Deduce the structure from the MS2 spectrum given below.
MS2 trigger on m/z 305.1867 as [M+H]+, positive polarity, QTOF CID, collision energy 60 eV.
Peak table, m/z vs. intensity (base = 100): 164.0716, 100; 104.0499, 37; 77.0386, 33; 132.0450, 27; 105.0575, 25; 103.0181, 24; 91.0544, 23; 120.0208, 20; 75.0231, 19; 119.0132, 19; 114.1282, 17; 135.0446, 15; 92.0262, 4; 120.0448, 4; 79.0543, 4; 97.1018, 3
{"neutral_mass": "304.1787", "fragments": "164.0716 C9H10NO2+, 132.0450 C8H6NO+, 120.0208 C7H4O2+, 105.0575 C7H7N+, 104.0499 C7H6N+, 103.0181 C7H3O+, 91.0544 C7H7+, 77.0386 C6H5+", "formula": "C17H24N2O3", "rdbe": "7", "groups": "ester; amide; methoxy; aniline nitrogen; benzene ring; piperidine", "smiles": "COC(=O)c1ccc(NCC(=O)N2CC(C)CC(C)C2)cc1"}
